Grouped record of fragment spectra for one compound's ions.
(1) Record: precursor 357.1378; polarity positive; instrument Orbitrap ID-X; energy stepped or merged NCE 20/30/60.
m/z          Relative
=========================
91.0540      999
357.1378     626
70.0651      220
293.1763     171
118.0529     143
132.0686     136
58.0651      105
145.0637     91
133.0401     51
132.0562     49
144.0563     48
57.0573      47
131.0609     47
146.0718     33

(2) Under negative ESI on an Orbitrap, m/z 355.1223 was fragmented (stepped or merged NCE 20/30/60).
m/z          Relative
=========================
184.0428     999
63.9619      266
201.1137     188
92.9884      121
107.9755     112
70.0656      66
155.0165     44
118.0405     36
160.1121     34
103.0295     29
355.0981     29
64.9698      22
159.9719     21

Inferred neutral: 356.1305 from 357.1378 as [M+H]+; 356.1296 from 355.1223 as [M-H]-
Formula: C18H20N4O2S. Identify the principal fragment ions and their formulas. from the [M+H]+ precursor, 132.0686 C8H8N2+; 118.0529 C7H6N2+; 91.0540 C7H7+; 70.0651 C4H8N+; 58.0651 C3H8N+. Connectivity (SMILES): CN(C1CCN(c2ccc(C#N)nc2)C1)S(=O)(=O)Cc1ccccc1.
